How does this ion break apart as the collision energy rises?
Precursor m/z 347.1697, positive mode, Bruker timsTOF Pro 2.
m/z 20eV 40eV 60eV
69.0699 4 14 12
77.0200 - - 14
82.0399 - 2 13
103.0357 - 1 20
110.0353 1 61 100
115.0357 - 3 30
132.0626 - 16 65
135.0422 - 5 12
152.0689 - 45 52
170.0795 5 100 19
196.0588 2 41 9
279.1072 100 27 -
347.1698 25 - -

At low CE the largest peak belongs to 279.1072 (C10H14F3N4O2+); by high CE, 110.0353 (C4H4N3O+) is largest.
Q: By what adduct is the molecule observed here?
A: [M+H]+
Q: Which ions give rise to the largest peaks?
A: 279.1072 C10H14F3N4O2+; 196.0588 C7H9F3NO2+; 170.0795 C6H11F3NO+; 152.0689 C6H9F3N+; 135.0422 C6H6F3+; 132.0626 C6H8F2N+; 115.0357 C6H5F2+; 110.0353 C4H4N3O+
Q: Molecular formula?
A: C15H21F3N4O2
Q: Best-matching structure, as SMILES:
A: C1(C(C)n2cc(NC(=O)N3CCC(O)(C(F)(F)F)CC3)cn2)CC1
